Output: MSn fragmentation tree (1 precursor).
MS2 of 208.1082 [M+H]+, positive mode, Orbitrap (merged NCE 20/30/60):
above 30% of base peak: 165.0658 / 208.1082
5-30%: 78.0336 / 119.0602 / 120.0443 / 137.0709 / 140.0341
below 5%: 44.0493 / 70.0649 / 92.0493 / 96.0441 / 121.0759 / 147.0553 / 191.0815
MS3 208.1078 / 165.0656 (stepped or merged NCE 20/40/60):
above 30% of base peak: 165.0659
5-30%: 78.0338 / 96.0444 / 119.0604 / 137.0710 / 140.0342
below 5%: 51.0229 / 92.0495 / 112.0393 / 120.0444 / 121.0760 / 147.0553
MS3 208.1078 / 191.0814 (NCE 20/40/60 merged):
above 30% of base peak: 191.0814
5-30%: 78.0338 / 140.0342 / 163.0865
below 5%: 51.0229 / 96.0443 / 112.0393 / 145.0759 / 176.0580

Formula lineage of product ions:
C10H14N3O2+, minus C2H5N gives C8H9N2O2+
C10H14N3O2+, minus H3N gives C10H11N2O2+
FORMULA: C10H13N3O2
SMILES: O=C(O)c1ccc(N2CCNCC2)nc1
